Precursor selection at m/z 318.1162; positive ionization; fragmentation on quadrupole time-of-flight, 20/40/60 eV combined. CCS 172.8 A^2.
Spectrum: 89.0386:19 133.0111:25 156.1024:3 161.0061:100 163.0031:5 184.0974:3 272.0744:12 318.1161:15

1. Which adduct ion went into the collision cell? [M+H]+
2. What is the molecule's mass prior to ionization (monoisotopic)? 317.1086
3. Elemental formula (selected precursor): C17H20NO3S+
4. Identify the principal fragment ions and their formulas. 272.0744 C15H14NO2S+; 161.0061 C9H5OS+; 133.0111 C8H5S+; 89.0386 C7H5+
5. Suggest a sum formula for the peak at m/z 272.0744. C15H14NO2S+
6. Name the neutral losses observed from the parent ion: C2H6O (ethanol) to 272.0744
7. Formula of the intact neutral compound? C17H19NO3S
8. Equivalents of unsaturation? 9
9. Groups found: ester; amide; benzene ring; piperidine; thiophene
10. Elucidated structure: CCOC(=O)C1CCCN(C(=O)c2cc3ccccc3s2)C1
11. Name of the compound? ethyl 1-(1-benzothiophene-2-carbonyl)piperidine-3-carboxylate
